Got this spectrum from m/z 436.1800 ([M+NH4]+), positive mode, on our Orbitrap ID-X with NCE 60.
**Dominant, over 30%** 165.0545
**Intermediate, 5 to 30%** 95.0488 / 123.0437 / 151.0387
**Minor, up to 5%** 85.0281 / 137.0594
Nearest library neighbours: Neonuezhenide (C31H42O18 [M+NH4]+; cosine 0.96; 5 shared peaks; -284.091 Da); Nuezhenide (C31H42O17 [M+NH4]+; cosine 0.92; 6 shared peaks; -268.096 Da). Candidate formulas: C17H21F3N4O5 (-0.6 ppm), C19H25ClF2N2O4 (-2.2 ppm), C18H28ClF4O2P (+2.4 ppm), C18H26O11 (-3.2 ppm), C14H21F2N8O3P (+4.7 ppm); 92 CHNOPSFCl formulas within 5 ppm. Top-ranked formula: C18H26O11. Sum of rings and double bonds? 6. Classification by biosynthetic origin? Terpenoids / Monoterpenoids. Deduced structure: CC=C1C(OC2OC(CO)C(O)C(O)C2O)OC=C(C(=O)OC)C1CC(=O)OC. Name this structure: oleoside dimethyl ester. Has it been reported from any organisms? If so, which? Fraxinus excelsior, Ligustrum lucidum, Olea europaea, Jasminum polyanthum and others.
